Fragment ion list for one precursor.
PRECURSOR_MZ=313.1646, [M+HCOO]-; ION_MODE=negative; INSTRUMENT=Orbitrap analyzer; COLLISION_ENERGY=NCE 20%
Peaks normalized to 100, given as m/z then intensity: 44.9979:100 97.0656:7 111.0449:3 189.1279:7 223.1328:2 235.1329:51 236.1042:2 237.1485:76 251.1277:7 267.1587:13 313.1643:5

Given [M+HCOO]-, one obtains M = 313.1646 - 44.9982 = 268.1664 Da.
There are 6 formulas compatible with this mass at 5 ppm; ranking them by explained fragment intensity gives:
C15H24O4 -4.0 ppm, 100%
C10H25ClN4O2 -0.8 ppm, 95%
C9H25N4O3P -0.1 ppm, 94%
C8H21FN6O3 +1.8 ppm, 94%
C13H26F2OS -3.2 ppm, 49%
With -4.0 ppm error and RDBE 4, C15H24O4 fits the fragments better than the alternatives.
Observed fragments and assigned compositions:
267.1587 C15H23O4-, loss of formic acid from the adduct (CH2O2)
251.1277 C14H19O4-, loss of C2H6O2
237.1485 C14H21O3-, loss of C2H4O3
235.1329 C14H19O3-, loss of C2H6O3
189.1279 C13H17O-, loss of C3H8O5
97.0656 C6H9O-, loss of C10H16O5
Substructures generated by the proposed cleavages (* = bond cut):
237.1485 *C1(O)C(C)=CC(=O)C2C(C)(C)C(O)CCC21C
235.1329 *C1(O)C(C)=CC(=O)C2C(C)(C)C(O)CCC21C
97.0656 *CCC(O)C(*)(C)C
The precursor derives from Ustusol a (C15H24O4), SMILES CC1=CC(=O)C2C(C)(C)C(O)CCC2(C)C1(O)CO.
Natural-product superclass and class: Terpenoids / Sesquiterpenoids / Drimane sesquiterpenoids
